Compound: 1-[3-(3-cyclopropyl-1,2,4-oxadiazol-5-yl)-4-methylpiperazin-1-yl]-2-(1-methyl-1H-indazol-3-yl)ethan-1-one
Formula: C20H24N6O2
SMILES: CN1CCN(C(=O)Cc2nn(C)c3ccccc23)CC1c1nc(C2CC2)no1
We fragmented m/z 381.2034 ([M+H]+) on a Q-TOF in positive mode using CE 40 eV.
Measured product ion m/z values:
+++ [above 30% of base peak]:
173.0714, 145.0765, 99.0916, 98.0840
++ [5-30%]:
271.1562, 253.1463, 97.0762, 84.0678
+ [below 5%]:
243.1614, 83.0601, 70.0648
Collision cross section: 187.8
